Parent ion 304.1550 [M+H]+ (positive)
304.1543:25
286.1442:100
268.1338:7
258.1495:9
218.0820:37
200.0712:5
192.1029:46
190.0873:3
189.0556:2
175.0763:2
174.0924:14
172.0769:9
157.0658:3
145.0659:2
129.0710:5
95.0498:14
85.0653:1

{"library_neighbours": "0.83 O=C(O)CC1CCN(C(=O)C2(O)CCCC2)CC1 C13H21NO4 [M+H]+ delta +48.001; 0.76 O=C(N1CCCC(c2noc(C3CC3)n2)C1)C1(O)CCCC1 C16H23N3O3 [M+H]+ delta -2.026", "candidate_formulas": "C10H18F5N5 (-1.7 ppm), C17H21NO4 (+2.2 ppm), C15H26FNS2 (-4.4 ppm), C11H22N5O3P (+5.6 ppm), C7H23Cl2N9 (+7.8 ppm); 23 CHNOPSFCl formulas within 10 ppm", "formula": "C17H21NO4", "precursor_ion": "C17H22NO4+", "smiles": "O=C(O)C1CN(C(=O)C2(O)CCCC2)CC1c1ccccc1", "name": "rac-(3R,4S)-1-(1-hydroxycyclopentanecarbonyl)-4-phenylpyrrolidine-3-carboxylic acid", "instrument": "Bruker timsTOF Pro 2", "collision_energy": "20 eV", "ccs": "170.6"}
